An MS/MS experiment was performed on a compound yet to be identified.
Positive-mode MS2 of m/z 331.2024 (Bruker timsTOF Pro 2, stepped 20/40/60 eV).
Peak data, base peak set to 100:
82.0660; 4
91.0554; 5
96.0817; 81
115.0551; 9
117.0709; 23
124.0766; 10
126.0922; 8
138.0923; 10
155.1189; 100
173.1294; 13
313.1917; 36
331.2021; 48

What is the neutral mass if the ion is [M+H]+? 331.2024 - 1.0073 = 330.1951 Da.
Within 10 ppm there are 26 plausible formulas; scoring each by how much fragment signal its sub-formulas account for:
C19H26N2O3 +2.4 ppm, 100%
C14H27ClN6O +5.0 ppm, 85%
C13H27N6O2P +5.5 ppm, 97%
C12H23FN8O2 +7.0 ppm, 97%
C17H25F3N2O +9.8 ppm, 93%
C19H26N2O3 explains the most fragment signal, so it is taken as the formula (+2.4 ppm, 8 rings plus double bonds).
Fragment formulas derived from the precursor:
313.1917 C19H25N2O2+, loss of water (H2O)
173.1294 C8H17N2O2+, loss of C11H10O
155.1189 C8H15N2O+, loss of C11H12O2
138.0923 C8H12NO+, loss of C11H15NO2
126.0922 C7H12NO+, loss of C12H15NO2
124.0766 C7H10NO+, loss of C12H17NO2
117.0709 C9H9+, loss of C10H18N2O3
115.0551 C9H7+, loss of C10H20N2O3
96.0817 C6H10N+, loss of C13H17NO3
Fragment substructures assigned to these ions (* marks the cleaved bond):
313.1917 *C1(CC(=O)NC)CCCN(C(=O)CCC=Cc2ccccc2)C1
173.1294 *N1CCCC(O)(CC(=O)NC)C1
155.1189 *N1CCCC(*)(CC(=O)NC)C1
117.0709 *CC=Cc1ccccc1
Structure: CNC(=O)CC1(O)CCCN(C(=O)CCC=Cc2ccccc2)C1 (C19H26N2O3).
